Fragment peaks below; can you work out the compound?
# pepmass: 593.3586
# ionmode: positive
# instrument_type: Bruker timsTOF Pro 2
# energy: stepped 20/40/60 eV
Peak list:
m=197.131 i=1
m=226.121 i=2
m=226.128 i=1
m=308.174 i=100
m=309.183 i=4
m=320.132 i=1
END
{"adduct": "[2M+Na]+", "formula": "C17H23N3O", "smiles": "Cc1cc(C)cc(CCNC(=O)CCn2cc(C)cn2)c1", "name": "N-[2-(3,5-dimethylphenyl)ethyl]-3-(4-methyl-1H-pyrazol-1-yl)propanamide"}
